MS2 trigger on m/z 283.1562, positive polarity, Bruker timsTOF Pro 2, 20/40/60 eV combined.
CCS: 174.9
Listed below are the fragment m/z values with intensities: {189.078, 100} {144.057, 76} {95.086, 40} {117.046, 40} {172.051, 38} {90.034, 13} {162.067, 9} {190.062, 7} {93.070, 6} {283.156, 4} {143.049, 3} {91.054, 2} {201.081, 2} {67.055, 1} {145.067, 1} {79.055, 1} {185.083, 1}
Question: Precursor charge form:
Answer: [M+H-H2O]+
Question: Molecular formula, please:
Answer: C16H20N4O2
Question: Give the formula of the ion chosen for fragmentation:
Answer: C16H19N4O+
Question: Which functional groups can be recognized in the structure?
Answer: amide; alcohol; pyridine; pyrazole
Question: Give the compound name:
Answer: N-[(1-hydroxycyclohexyl)methyl]-6-(1H-pyrazol-1-yl)pyridine-2-carboxamide
Question: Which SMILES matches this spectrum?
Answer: O=C(NCC1(O)CCCCC1)c1cccc(-n2cccn2)n1
